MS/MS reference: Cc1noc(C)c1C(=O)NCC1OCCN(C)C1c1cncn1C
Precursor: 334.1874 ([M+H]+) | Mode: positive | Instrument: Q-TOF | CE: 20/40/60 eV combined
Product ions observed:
82.0287 = 7
83.0604 = 22
95.0605 = 6
96.0684 = 10
109.0766 = 9
112.0760 = 100
124.0396 = 15
125.0713 = 25
137.0708 = 4
154.0978 = 3
182.1292 = 12
194.1291 = 7
238.1182 = 4
259.1183 = 3
277.1296 = 47
334.1875 = 70
CCS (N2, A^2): 178.6
